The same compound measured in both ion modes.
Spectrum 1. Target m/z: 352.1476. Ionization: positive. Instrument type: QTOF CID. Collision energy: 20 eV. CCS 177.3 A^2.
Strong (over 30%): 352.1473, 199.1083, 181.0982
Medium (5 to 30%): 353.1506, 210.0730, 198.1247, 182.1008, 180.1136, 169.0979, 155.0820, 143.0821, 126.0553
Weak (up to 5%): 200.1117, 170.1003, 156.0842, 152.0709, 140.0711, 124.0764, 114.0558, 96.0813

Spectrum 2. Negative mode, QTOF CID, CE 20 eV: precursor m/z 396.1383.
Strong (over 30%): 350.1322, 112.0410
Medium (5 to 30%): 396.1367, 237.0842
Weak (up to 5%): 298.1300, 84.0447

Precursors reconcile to 351.1403 from 352.1476 as [M+H]+; 351.1401 from 396.1383 as [M+HCOO]-.
formula: C17H19F2N3O3
fragments: from the [M+HCOO]- precursor, 350.1322 C17H18F2N3O3-, 237.0842 C12H11F2N2O-, 112.0410 C5H6NO2-
smiles: N(C)C(=O)C1CC(=O)N(C2CN(C(=O)Cc3cc(F)ccc3F)C2)C1
name: 1-{1-[2-(2,5-difluorophenyl)acetyl]azetidin-3-yl}-N-methyl-5-oxopyrrolidine-3-carboxamide
